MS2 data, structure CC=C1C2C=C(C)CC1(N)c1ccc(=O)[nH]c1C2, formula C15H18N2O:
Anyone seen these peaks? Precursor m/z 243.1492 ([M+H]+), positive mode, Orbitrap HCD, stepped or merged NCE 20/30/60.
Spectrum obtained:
79.0538	3	C6H7+
134.0598	5	C8H8NO+
154.0646	8	C11H8N+
168.0803	7	C12H10N+
169.0882	4	C12H11N+
178.0647	4
182.0596	6	C12H8NO+
184.0755	9	C12H10NO+
196.0752	16	C13H10NO+
197.0833	15	C13H11NO+
198.0911	11	C13H12NO+
208.1119	4	C15H14N+
210.0910	9	C14H12NO+
211.0990	12	C14H13NO+
226.1222	100	C15H16NO+
243.1489	18	C15H19N2O+
